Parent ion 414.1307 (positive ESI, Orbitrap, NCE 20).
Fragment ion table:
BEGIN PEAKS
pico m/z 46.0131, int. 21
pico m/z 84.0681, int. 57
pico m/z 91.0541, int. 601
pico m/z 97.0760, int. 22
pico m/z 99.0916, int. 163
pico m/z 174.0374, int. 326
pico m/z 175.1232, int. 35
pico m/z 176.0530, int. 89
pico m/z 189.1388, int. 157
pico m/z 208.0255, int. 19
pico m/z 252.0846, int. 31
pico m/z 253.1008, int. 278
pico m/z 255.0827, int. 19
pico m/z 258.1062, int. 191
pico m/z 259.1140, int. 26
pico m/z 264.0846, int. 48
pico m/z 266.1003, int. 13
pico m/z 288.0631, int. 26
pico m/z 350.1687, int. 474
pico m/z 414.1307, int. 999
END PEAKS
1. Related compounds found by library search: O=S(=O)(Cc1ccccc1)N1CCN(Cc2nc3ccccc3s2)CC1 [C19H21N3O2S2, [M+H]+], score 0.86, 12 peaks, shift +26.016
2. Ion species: [M+H]+
3. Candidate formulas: C21H20F5NS (-0.6 ppm), C21H23N3O2S2 (+0.6 ppm), C15H20ClF4N5O2 (-1.8 ppm), C14H27ClF3NO5S (-4.0 ppm); 90 CHNOPSFCl formulas within 5 ppm
4. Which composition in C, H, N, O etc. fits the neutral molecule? C21H23N3O2S2
5. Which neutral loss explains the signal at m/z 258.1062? C7H8O2S
6. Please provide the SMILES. O=S(=O)(Cc1ccccc1)N1CCN(Cc2nc(-c3ccccc3)cs2)CC1
